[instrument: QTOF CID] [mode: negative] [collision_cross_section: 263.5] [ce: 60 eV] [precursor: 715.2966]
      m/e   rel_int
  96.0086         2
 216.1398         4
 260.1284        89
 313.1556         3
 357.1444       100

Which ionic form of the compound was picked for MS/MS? [2M-H]-. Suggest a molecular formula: C19H22N2O5. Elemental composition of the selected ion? C38H43N4O10-. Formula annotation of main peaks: 357.1444 C19H21N2O5-; 260.1284 C15H18NO3-; 216.1398 C14H18NO-. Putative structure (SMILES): O=C1CC(Cc2ccc(C(=O)NC3CCC(C(=O)O)CC3)cc2)C(=O)N1. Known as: 4-{4-[(2,5-dioxopyrrolidin-3-yl)methyl]benzamido}cyclohexane-1-carboxylic acid.
